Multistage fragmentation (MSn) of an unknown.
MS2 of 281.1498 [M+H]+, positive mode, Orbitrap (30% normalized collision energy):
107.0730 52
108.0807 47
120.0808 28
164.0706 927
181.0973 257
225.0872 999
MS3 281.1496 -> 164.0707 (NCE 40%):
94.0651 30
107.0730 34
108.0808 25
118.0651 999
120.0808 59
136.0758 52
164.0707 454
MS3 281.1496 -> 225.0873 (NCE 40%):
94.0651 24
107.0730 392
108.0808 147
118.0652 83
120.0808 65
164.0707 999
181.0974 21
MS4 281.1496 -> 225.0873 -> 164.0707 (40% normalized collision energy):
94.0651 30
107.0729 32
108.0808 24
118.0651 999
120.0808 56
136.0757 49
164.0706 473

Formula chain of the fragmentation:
C14H21N2O4+ -(C5H11NO2)-> C9H10NO2+
C14H21N2O4+ -(C4H8)-> C10H13N2O4+ -(CH3NO2)-> C9H10NO2+
What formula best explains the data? C14H20N2O4. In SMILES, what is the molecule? Cc1cc(CC(NC(=O)OC(C)(C)C)C(=O)O)ccn1.
